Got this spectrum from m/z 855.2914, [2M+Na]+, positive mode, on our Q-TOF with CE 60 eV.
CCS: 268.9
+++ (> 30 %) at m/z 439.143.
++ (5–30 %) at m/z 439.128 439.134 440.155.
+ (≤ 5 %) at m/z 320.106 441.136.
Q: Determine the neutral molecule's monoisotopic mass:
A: 416.1518
Q: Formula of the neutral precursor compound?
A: C20H24N4O4S
